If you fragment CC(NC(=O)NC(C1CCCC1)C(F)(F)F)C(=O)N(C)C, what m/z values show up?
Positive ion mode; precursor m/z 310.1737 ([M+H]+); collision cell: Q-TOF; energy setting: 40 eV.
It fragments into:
{"mz": [117.1023, 143.0815, 72.0806, 72.0448, 100.0760, 131.0650, 111.0608, 70.0282, 115.0867, 74.0596, 151.0749, 111.0561, 123.0254, 91.0546],
 "relInt": [1.00, 0.72, 0.43, 0.38, 0.33, 0.17, 0.13, 0.12, 0.11, 0.06, 0.03, 0.02, 0.02, 0.02]}
